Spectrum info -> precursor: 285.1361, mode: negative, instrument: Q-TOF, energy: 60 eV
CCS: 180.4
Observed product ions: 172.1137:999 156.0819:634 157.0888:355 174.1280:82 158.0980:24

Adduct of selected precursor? [M-H]-
Anyone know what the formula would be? C15H18N4O2
What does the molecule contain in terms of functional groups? amide; benzene ring
Translate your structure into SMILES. CC(C)(C)c1ccc2c(c1)CCN2C(=O)c1nc(=O)[nH][nH]1
Title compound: 5-(5-tert-butyl-2,3-dihydro-1H-indole-1-carbonyl)-2,3-dihydro-1H-1,2,4-triazol-3-one
